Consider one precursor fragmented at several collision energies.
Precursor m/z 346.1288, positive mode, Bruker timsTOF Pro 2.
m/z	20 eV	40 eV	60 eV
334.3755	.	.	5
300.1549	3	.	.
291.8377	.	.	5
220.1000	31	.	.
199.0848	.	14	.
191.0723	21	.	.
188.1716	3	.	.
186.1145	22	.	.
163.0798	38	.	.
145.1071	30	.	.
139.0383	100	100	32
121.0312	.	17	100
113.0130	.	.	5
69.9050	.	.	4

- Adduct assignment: [M+H]+
- Which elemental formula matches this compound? C18H19NO6
- Output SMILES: COc1ccc2c(c1)OCC(C(=O)NCc1cc(C(=O)O)c(C)o1)C2
